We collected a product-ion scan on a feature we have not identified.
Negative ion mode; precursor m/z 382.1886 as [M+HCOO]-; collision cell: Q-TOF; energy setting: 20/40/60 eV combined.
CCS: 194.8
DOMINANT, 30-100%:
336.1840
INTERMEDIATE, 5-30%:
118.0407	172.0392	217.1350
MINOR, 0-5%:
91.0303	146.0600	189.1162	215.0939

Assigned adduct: [M+HCOO]-. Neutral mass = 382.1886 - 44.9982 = 337.1904 Da.
Searched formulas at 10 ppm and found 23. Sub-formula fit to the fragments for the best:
C19H23N5O +0.4 ppm, 100%
C16H24FN5O2 -3.0 ppm, 100%
C17H28N3O2P -4.5 ppm, 100%
Equal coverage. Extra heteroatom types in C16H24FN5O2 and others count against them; C19H23N5O stands (+0.4 ppm, RDBE 11).
Interpreting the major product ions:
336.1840 C19H22N5O-, loss of formic acid from the adduct (CH2O2)
217.1350 C13H17N2O-, loss of C7H7N3O2
118.0407 C6H4N3-, loss of C14H20N2O3
Final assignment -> 3-(2-methyl-1-{[1,2,4]triazolo[4,3-a]pyridin-3-yl}propyl)-1-[(4-methylphenyl)methyl]urea, C19H23N5O, Cc1ccc(CNC(=O)NC(c2nnc3ccccn23)C(C)C)cc1
Any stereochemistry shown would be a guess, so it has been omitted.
